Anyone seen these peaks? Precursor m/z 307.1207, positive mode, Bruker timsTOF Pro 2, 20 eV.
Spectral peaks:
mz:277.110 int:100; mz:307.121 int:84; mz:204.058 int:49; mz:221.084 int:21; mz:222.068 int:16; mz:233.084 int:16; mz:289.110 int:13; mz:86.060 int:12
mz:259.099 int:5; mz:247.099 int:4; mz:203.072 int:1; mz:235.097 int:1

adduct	[M+H]+
formula	C14H15FN4O3
smiles	Cc1nc(C(=O)NCC2COCO2)nn1-c1ccc(F)cc1
